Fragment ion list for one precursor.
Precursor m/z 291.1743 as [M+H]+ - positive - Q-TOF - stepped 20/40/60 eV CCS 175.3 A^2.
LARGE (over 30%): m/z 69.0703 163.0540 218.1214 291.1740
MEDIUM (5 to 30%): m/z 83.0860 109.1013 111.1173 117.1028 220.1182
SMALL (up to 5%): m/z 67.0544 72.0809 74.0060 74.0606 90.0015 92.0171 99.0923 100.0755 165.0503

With [M+H]+ as the ion type, we get M = 291.1743 - 1.0073 = 290.1670.
10 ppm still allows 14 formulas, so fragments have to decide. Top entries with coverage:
C11H20F2N6O +1.2 ppm, 96%
C13H26N2O3S +2.1 ppm, 97%
C14H19FN6 +5.2 ppm, 80%
C11H23FN6S -6.4 ppm, 52%
C13H23FN2O4 +9.8 ppm, 81%
Unlike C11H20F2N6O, C13H26N2O3S can explain m/z 74.0060, namely as C2H4NS+.
Fragment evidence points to C13H26N2O3S; deviation +2.1 ppm, 2 rings plus double bonds.
So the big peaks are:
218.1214 C10H20NO2S+, loss of C3H7NO
117.1028 C5H13N2O+, loss of C8H14O2S
111.1173 C8H15+, loss of C5H12N2O3S
109.1013 C8H13+, loss of C5H14N2O3S
99.0923 C5H11N2+, loss of C8H16O3S
83.0860 C6H11+, loss of C7H16N2O3S
72.0809 C4H10N+, loss of C9H17NO3S
69.0703 C5H9+, loss of C8H18N2O3S
Pieces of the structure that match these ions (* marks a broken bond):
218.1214 *C(C)NS(=O)(=O)CCC1CCCCC1
117.1028 *NC(C)C(=O)NCC
111.1173 *CCC1CCCCC1
109.1013 *CCC1CCCCC1
Output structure CCNC(=O)C(C)NS(=O)(=O)CCC1CCCCC1, formula C13H26N2O3S.
Because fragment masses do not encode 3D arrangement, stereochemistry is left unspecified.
